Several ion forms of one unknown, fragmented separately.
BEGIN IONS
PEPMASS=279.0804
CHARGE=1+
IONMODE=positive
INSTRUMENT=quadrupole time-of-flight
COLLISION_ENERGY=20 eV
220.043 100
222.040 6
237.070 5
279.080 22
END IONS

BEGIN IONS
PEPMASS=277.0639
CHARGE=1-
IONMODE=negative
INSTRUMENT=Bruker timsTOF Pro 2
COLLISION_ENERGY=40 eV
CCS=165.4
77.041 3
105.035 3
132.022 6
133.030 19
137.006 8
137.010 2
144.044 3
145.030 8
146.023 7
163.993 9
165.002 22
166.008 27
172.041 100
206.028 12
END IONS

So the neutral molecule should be 278.0731 from 279.0804 as [M+H]+; 278.0712 from 277.0639 as [M-H]-.
Question: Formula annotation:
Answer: C13H14N2O3S
Question: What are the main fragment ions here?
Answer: from the [M+H]+ precursor, 237.070 C11H13N2O2S+; 220.043 C11H10NO2S+
Question: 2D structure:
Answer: CC(=O)NCCc1nc(-c2ccc(O)cc2O)cs1
